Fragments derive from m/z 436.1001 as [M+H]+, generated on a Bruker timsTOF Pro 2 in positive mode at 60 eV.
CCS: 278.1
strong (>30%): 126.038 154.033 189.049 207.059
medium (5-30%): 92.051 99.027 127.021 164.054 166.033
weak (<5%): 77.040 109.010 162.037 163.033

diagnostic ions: 77.040 = phenyl
formula: C19H21N3O5S2
smiles: Cc1sc2nc(C(C)OC(=O)CCNS(=O)(=O)c3ccccc3)[nH]c(=O)c2c1C
